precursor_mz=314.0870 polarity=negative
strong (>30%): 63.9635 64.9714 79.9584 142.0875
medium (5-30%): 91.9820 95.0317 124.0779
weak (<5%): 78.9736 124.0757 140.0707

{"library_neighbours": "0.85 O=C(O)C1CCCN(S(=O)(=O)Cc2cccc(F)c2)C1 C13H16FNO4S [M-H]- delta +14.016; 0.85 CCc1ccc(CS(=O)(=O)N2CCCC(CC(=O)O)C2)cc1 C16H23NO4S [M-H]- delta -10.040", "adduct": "[M-H]-", "formula": "C14H18FNO4S", "fragments": "142.0875 C7H12NO2-, 64.9714 HO2S-, 63.9635 O2S-", "name": "2-[(3R)-1-[(4-fluorophenyl)methanesulfonyl]piperidin-3-yl]acetic acid", "smiles": "O=C(O)CC1CCCN(S(=O)(=O)Cc2ccc(F)cc2)C1", "instrument": "Bruker timsTOF Pro 2", "collision_energy": "60 eV", "ccs": "168.5"}
